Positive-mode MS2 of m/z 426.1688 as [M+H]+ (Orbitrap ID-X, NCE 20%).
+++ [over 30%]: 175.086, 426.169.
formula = C22H24ClN5O2
fragments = 175.086 C10H11N2O+
smiles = O=c1[nH]c2ccccc2n1CCCN1CCC(n2c(=O)[nH]c3cc(Cl)ccc32)CC1
name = domperidone
